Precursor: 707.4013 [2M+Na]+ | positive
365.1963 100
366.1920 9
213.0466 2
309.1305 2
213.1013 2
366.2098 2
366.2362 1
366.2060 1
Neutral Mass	342.2056
Formula	C19H26N4O2
Rdbe	9
Groups	amide; benzene ring; pyrazole
Smiles	C(=O)(CNC(=O)c1ccc(Cn2nc(C)cc2C)cc1)NC(C)(C)C
Instrument	Bruker timsTOF Pro 2
Collision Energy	60 eV
Ccs	262.6
